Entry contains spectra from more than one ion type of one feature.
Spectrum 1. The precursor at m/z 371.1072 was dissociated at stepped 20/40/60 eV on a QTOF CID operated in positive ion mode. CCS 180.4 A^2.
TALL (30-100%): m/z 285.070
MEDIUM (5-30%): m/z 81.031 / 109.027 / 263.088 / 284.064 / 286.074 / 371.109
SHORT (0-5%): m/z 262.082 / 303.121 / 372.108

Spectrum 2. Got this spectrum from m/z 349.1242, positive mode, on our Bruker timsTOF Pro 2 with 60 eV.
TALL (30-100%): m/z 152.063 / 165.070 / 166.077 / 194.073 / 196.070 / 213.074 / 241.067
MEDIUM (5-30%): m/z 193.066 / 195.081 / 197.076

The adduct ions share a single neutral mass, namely 348.1180 from 371.1072 as [M+Na]+, 348.1169 from 349.1242 as [M+H]+.
- Elemental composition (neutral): C19H18F2O4
- Which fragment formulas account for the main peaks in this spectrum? from the [M+Na]+ precursor, 285.070 C15H12F2NaO2+; 284.064 C17H10F2O2+; 263.088 C15H13F2O2+; 109.027 C4H6NaO2+; 81.031 C3H6NaO+
- Resolved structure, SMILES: C(=O)(O)C(C)(C)Oc1cc2c(cc1-c1cccc(C(F)F)c1)CCO2
- What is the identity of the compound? 2-({5-[3-(difluoromethyl)phenyl]-2,3-dihydro-1-benzofuran-6-yl}oxy)-2-methylpropanoic acid
